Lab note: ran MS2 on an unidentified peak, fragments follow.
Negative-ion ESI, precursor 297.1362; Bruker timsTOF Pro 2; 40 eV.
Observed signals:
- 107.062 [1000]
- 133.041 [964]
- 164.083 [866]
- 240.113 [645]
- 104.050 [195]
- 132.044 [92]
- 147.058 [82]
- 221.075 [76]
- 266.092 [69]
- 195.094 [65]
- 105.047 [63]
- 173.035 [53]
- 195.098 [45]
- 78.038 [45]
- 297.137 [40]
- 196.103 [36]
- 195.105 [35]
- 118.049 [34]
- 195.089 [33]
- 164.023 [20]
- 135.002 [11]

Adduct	[M-H]-
Neutral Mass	298.1430
Precursor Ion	C16H17N4O2-
Fragments	164.083 C8H10N3O-, 133.041 C7H5N2O-, 107.062 C6H7N2-
Formula	C16H18N4O2
Rdbe	10
Groups	amide, urea, benzene ring, pyridine
Smiles	CNC(=O)Nc1ccc(NC(=O)CCc2cccnc2)cc1
Name	N-{4-[(methylcarbamoyl)amino]phenyl}-3-(pyridin-3-yl)propanamide
